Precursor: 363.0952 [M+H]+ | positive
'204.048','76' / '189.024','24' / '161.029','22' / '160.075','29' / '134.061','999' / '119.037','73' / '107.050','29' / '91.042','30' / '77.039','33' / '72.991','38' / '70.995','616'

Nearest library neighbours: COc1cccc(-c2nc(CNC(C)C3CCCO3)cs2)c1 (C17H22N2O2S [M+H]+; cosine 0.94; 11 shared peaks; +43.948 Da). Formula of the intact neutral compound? C16H18N4O2S2. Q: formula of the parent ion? C16H19N4O2S2+. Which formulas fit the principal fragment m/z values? 204.048 C11H10NOS+; 77.039 C6H5+. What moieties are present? methoxy; thioether; benzene ring; thiazole. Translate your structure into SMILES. COCCn1cnnc1SCc1csc(-c2cccc(OC)c2)n1. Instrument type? Bruker timsTOF Pro 2. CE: 60 eV. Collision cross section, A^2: 183.4.
